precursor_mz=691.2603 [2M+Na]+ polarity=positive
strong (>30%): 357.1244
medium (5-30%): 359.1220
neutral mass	334.1351
formula	C17H22N2O3S
precursor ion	C34H44N4NaO6S2+
instrument	Bruker timsTOF Pro 2
collision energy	20 eV
ccs	259.1
